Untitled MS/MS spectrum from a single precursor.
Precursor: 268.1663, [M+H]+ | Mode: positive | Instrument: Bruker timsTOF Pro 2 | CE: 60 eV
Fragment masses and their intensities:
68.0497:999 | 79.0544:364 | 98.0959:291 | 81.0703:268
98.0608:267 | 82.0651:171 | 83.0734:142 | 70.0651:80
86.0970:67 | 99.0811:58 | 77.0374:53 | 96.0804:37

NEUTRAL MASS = 267.1583
PRECURSOR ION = C13H22N3O3+
FRAGMENTS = 98.0959 C6H12N+; 79.0544 C6H7+; 68.0497 C4H6N+
FORMULA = C13H21N3O3
RDBE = 5
GROUPS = urea
SMILES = C(NC(=O)NC1CCOC1(C)C)c1c(C)noc1C
